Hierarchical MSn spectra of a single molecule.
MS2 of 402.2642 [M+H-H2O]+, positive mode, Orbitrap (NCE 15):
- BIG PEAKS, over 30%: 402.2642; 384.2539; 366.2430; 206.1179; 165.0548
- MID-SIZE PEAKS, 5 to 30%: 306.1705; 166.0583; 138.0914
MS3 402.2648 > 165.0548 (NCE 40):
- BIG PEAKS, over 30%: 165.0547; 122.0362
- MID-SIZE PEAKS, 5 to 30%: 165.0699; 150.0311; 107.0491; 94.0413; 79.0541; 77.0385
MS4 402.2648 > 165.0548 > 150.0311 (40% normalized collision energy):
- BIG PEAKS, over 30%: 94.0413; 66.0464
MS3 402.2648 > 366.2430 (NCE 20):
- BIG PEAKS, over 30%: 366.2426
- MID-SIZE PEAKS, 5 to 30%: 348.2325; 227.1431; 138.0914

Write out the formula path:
C24H36NO4+ -(H4O2)-> C24H32NO2+
{"formula": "C24H37NO5", "smiles": "CC1=CC2C=C(C)C(C)C3C(CC(C)C)NC(=O)C23C(=O)CC(O)C(O)C(O)CC1", "reported_from": "Aspergillus flavipes, Ericameria laricifolia"}
